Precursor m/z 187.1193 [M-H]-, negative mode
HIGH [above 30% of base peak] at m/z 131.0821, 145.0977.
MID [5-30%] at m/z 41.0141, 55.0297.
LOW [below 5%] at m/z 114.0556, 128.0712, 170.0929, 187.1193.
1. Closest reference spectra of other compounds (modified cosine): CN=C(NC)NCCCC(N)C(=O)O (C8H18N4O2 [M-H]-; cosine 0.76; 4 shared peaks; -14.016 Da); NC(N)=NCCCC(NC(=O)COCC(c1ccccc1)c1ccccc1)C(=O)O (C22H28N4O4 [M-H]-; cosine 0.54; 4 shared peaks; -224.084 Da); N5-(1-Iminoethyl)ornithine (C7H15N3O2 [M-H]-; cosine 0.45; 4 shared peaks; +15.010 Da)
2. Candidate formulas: C7H16N4O2 (-4.0 ppm)
3. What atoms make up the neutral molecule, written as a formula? C7H16N4O2
4. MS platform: Orbitrap ID-X
5. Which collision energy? 30% (normalized)
